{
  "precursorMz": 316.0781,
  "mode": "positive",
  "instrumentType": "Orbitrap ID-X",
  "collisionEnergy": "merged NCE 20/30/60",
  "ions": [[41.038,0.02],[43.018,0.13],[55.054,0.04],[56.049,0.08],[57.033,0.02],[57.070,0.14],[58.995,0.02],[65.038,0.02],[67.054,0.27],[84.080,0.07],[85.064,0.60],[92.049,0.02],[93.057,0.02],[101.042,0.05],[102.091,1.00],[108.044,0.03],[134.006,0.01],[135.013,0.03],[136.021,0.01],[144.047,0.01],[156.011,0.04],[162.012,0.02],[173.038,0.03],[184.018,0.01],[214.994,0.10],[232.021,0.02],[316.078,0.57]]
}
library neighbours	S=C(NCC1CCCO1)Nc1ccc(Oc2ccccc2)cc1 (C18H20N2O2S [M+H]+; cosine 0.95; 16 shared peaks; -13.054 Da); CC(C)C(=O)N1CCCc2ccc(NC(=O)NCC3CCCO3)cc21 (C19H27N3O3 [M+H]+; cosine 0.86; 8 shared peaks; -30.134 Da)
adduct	[M+H]+
formula	C12H17N3O3S2
fragments	102.091 C5H12NO+, 85.064 C5H9O+, 67.054 C5H7+
groups	aniline nitrogen, sulfonamide, benzene ring
smiles	NS(=O)(=O)c1ccc(NC(=S)NCC2CCCO2)cc1
